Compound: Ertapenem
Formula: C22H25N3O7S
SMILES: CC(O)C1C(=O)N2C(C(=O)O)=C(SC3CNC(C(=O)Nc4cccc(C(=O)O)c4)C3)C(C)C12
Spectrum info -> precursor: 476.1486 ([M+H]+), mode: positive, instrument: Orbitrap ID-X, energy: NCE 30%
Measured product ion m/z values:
235.107 10 C12H15N2O3+
233.092 13 C12H13N2O3+
207.058 9 C10H11N2OS+
181.079 10 C9H13N2S+
164.052 13 C9H10NS+
122.096 17 C8H12N+
120.044 11 C7H6NO+
114.037 59 C5H8NS+
112.021 12 C5H6NS+
100.021 11 C4H6NS+
70.065 9 C4H8N+
68.049 100 C4H6N+
